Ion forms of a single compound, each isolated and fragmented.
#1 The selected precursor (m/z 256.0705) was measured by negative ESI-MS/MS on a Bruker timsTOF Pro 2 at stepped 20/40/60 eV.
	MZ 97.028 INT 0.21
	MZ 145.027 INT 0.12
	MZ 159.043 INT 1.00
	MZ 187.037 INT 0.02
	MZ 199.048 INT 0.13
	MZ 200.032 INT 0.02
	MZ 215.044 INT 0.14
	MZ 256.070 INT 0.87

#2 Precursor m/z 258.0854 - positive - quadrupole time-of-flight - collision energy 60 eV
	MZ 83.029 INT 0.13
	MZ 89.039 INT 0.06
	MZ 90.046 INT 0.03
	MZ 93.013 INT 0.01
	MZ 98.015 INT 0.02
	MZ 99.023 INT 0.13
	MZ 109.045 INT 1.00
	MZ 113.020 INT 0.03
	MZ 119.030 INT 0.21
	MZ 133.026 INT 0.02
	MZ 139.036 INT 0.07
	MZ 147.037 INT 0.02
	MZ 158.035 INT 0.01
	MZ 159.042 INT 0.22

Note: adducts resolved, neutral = 257.0778 from 256.0705 as [M-H]-; 257.0781 from 258.0854 as [M+H]+.
Q: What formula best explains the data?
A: C11H10F3N3O
Q: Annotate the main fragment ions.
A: from the [M+H]+ precursor, 159.042 C8H6F3+; 109.045 C7H6F+; 89.039 C7H5+
Q: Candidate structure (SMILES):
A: N(Cc1cccc(C(F)(F)F)c1)c1nc(C)no1
